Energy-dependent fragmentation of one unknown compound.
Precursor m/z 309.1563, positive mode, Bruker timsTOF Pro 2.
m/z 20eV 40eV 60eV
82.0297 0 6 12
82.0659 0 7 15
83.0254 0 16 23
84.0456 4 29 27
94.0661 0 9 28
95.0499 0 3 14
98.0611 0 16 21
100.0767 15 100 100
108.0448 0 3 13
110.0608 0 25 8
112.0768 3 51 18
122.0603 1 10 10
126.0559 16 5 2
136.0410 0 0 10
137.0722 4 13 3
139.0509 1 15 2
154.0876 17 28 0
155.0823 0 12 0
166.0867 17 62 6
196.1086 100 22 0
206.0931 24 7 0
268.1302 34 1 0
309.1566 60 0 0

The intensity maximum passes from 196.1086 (C9H14N3O2+) at low energy to 100.0767 (C5H10NO+) at high energy.
Identify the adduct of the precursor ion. [M+H]+. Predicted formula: C14H20N4O4. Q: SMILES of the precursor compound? CC(=O)N1CC(C(=O)N2CCOC(C)C2c2nc(C)no2)C1.
